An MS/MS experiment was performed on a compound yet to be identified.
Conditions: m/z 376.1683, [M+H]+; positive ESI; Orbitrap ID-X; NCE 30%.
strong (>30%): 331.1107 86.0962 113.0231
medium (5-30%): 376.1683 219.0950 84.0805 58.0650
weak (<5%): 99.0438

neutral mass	375.1617
precursor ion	C19H26N3O3S+
fragments	331.1107 C17H19N2O3S+; 219.0950 C12H15N2S+; 113.0231 C5H5O3+; 86.0962 C5H12N+; 84.0805 C5H10N+
neutral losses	C2H7N (dimethylamine or ethylamine) to 331.1107
diagnostic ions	58.0650 = dimethyliminium
formula	C19H25N3O3S
rdbe	9
groups	amide; tertiary amine; benzene ring; thiazole
smiles	Cc1cc(C)c2nc(N(CCCN(C)C)C(=O)C3=COCCO3)sc2c1
